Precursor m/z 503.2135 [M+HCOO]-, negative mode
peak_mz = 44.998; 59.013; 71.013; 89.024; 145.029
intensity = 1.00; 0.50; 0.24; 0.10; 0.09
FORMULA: C22H34O10
RDBE: 6
CLASS: Prenol lipids
GROUPS: ester, ketone, alcohol, methoxy, glycoside
SMILES: C=C(C(=O)OC)C1CCC2(C)C(OC3OC(CO)C(O)C(O)C3O)CC(=O)C(C)C2C1O
INSTRUMENT: Orbitrap ID-X
COLLISION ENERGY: NCE 60
